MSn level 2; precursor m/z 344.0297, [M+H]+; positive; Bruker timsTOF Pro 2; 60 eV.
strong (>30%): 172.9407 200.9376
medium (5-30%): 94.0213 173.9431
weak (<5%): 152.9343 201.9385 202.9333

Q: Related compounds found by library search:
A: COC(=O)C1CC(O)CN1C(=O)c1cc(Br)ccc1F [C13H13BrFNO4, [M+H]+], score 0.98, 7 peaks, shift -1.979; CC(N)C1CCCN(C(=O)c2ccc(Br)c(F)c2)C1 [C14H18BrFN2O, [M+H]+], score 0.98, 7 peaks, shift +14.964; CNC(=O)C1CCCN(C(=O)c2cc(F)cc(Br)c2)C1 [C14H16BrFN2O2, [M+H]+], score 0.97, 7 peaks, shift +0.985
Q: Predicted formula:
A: C14H15BrFNO3
Q: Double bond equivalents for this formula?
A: 7
Q: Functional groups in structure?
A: carboxylic acid; amide; benzene ring; aryl fluoride; aryl bromide
Q: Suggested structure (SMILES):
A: C(=O)(c1cc(Br)ccc1F)N(CC(C)C(=O)O)C1CC1
